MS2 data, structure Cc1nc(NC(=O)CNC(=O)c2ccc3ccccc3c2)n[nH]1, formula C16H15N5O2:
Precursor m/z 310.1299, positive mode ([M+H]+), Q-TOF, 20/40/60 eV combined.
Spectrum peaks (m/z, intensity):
Intense, over 30%: m/z 99.067 [C3H7N4+],127.055 [C10H7+],155.050 [C11H7O+]
Moderate, 5 to 30%: m/z 212.071 [C13H10NO2+]
Faint, up to 5%: m/z 111.067 [C4H7N4+],126.047 [C10H6+],145.065
